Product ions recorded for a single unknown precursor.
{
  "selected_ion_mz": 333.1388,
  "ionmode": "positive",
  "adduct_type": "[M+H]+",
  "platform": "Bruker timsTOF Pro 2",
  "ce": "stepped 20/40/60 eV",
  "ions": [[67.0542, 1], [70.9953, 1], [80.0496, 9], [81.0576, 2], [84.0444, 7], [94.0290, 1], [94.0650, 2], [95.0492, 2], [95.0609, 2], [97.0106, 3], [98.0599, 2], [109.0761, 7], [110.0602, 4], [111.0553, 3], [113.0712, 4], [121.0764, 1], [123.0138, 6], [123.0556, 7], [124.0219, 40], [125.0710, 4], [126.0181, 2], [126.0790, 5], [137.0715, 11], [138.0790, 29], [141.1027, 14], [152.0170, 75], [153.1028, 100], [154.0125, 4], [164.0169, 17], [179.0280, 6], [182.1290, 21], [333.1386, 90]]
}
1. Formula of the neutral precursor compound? C16H20N4O2S
2. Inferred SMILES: CCc1nn(C)c(OC)c1CNCc1cnc(-c2ccco2)s1
